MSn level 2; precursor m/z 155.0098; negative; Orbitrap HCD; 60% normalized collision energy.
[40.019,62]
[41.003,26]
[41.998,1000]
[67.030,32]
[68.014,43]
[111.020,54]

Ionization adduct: [M-H]-
So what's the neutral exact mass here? 156.0171
What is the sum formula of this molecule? C5H4N2O4
Which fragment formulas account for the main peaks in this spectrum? 111.020 C4H3N2O2-, 67.030 C3H3N2-, 41.998 CNO-
Precursor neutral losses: CO2 (carbon dioxide) to 111.020
Likely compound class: Organoheterocyclic compounds > Diazines > Pyrimidines and pyrimidine derivatives
To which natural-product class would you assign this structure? Alkaloids / Pseudoalkaloids
Structure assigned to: Orotate
Predicted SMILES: O=C(O)c1cc(=O)[nH]c(=O)[nH]1
List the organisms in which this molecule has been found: Homo sapiens
